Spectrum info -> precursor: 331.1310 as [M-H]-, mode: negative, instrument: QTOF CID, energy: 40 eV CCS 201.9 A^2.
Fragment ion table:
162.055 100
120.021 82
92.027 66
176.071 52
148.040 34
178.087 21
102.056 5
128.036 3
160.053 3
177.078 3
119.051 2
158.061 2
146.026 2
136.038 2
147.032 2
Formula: C17H20N2O5
Smiles: CCC(NC(=O)c1ccc(OCc2c(C)noc2C)cc1)C(=O)O
